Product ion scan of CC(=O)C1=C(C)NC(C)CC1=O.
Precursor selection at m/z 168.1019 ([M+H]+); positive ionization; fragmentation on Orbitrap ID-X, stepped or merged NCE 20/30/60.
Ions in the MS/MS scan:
150.091	999
168.102	514
42.034	82
43.018	80
108.081	67
79.054	60
93.057	51
65.038	47
107.073	46
109.065	41
132.081	38
81.070	30
